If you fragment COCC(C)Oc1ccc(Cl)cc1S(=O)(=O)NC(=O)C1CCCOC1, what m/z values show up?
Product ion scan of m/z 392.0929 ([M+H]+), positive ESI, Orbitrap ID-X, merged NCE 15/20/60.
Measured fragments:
peak 43.018 6
peak 45.033 17
peak 57.070 12
peak 67.054 17
peak 73.065 100
peak 85.065 34
peak 113.060 30
peak 131.071 10
peak 263.017 2
